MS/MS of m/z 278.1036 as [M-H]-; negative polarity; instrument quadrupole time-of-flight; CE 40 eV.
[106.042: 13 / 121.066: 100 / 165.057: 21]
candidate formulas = C10H13F4N5 (+0.6 ppm), C14H17NO5 (+0.7 ppm), C7H14F5N5O (-3.5 ppm), C15H13N5O (-4.1 ppm), C9H17F4NO4 (+5.4 ppm); 18 CHNOPSFCl formulas within 10 ppm
formula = C14H17NO5
rdbe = 7
groups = carboxylic acid, amide, methoxy, benzene ring, morpholine
smiles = COc1ccc(C(=O)N2CCOCC2C(=O)O)c(C)c1
